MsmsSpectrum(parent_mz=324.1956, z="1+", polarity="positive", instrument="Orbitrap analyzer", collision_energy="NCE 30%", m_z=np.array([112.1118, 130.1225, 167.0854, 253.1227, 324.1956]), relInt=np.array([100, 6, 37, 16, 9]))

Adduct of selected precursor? [M+H]+
What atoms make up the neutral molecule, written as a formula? C21H25NO2
Give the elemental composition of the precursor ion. C21H26NO2+
Determine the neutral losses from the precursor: C4H9N (pyrrolidine) to 253.1227
Notes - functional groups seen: ester; tertiary amine; benzene ring; pyrrolidine
Q: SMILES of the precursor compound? C1CCCN1CC(C)OC(=O)C(c1ccccc1)c1ccccc1
